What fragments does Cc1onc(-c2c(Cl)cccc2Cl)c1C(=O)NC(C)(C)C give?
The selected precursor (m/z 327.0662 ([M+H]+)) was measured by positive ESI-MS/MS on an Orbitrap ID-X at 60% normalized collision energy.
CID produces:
tall, above 30% of base peak: 183.9712 211.9662. medium, 5-30%: 43.0177 57.0696. short, below 5%: 156.9602.
